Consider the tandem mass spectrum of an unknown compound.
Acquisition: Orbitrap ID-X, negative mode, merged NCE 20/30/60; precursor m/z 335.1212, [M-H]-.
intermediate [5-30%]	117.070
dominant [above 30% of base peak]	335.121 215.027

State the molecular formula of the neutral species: C20H20N2OS. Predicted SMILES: CCC(C(=O)NCc1ccnc(-c2cccs2)c1)c1ccccc1.
